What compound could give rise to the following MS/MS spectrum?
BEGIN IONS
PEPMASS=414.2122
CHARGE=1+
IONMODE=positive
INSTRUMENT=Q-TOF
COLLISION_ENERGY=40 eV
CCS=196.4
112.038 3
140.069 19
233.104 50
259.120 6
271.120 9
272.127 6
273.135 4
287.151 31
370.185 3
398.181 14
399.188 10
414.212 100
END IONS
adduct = [M+H]+
neutral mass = 413.2039
precursor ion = C19H27F3N5O2+
fragments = 399.188 C18H24F3N5O2+; 398.181 C18H23F3N5O2+; 287.151 C15H19N4O2+; 233.104 C11H13N4O2+; 140.069 C5H9F3N+
neutral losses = CH3 (a methyl radical) to 399.188
formula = C19H26F3N5O2
rdbe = 8
groups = methoxy; tertiary amine; aniline nitrogen; benzene ring; pyrrolidine; pyrimidine; trifluoromethyl
smiles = CCN(CC1CCN(c2nc(N)c3cc(OC)c(OC)cc3n2)C1)CC(F)(F)F
